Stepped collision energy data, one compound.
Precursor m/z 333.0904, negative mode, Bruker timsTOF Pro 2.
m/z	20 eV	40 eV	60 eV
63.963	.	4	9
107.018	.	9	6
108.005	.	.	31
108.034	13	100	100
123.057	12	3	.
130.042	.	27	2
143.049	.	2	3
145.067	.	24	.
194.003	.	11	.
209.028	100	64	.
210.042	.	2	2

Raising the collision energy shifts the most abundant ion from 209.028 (C10H9O3S-) to 108.034 (C5H4N2O-).
{"adduct": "[M-H]-", "fragments": "209.028 C10H9O3S-, 194.003 C9H6O3S-, 123.057 C6H7N2O-, 108.034 C5H4N2O-, 108.005 C6H4S-", "formula": "C16H18N2O4S", "smiles": "CCCS(=O)(=O)c1ccccc1C(=O)Nc1ccc(OC)nc1", "name": "N-(6-methoxypyridin-3-yl)-2-(propane-1-sulfonyl)benzamide"}
